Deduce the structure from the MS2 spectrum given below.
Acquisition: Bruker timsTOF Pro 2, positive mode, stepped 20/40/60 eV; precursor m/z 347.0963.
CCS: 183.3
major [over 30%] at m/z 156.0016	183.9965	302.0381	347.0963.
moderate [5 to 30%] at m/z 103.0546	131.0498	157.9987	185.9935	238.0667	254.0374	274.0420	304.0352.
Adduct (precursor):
[M+H]+
What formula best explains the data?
C18H16ClFN2O2
Suggested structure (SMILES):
CN(C)Cc1c(C(=O)Nc2ccc(Cl)cc2F)oc2ccccc12
